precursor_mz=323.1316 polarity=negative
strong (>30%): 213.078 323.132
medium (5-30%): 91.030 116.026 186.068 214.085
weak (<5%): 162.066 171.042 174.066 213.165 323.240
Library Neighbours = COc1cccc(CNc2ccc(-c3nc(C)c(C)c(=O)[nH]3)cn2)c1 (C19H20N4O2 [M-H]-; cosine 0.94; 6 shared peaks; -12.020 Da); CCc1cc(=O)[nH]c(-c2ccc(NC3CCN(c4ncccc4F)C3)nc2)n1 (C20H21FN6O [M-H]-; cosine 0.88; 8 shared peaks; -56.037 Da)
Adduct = [M-H]-
Neutral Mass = 324.1386
Formula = C18H17FN4O
Fragments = 214.085 C11H10N4O-; 213.078 C11H9N4O-; 186.068 C10H8N3O-
Smiles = c1cc(F)ccc1CNc1ccc(-c2nc(CC)cc(=O)[nH]2)cn1
Instrument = Bruker timsTOF Pro 2
Collision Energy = 20/40/60 eV combined
Ccs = 189.1
